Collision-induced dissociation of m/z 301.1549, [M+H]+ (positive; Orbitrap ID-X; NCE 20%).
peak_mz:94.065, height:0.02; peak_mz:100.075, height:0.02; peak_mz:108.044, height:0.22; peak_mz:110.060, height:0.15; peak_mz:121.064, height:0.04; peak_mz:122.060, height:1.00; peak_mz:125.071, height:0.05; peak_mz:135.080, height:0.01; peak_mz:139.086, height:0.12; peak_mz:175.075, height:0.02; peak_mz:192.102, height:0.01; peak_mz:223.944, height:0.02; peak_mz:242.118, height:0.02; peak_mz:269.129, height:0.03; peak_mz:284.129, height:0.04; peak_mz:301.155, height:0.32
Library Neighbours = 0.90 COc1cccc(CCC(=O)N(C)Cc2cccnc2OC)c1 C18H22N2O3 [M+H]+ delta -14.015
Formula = C17H20N2O3
Fragments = 284.129 C17H18NO3+, 139.086 C7H11N2O+, 125.071 C6H9N2O+, 122.060 C7H8NO+, 121.064 C8H9O+, 110.060 C6H8NO+, 108.044 C6H6NO+
Neutral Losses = H3N (ammonia) to 284.129
Smiles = COc1ccc(CCC(=O)NCc2cccnc2OC)cc1
